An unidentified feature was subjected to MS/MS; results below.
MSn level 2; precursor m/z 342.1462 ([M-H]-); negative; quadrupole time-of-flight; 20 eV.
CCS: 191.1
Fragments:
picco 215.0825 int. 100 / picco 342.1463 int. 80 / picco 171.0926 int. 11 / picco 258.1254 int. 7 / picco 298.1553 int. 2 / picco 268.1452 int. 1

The [M-H]- assignment implies a neutral mass of 342.1462 + 1.0073 = 343.1535 Da.
Searched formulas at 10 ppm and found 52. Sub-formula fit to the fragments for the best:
C18H21N3O4 +0.8 ppm, 100%
C11H21N9O2S -1.2 ppm, 100%
C10H25N5O6S +2.7 ppm, 100%
C12H22N7O3P +3.8 ppm, 100%
Parsimony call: C18H21N3O4 (+0.8 ppm, RDBE 10) beats C11H21N9O2S, which covers the fragments equally but needs more heteroatom kinds.
Fragment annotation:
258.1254 C14H16N3O2-, loss of C4H4O2
171.0926 C11H11N2-, loss of C7H9NO4
Substructures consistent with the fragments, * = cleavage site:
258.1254 *OCCN(*)C(=O)c1cnn(Cc2ccccc2)c1C
171.0926 *c1cnn(Cc2ccccc2)c1C
Candidate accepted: Cc1c(C(=O)N2CCOC(CC(=O)O)C2)cnn1Cc1ccccc1, C18H21N3O4.
Note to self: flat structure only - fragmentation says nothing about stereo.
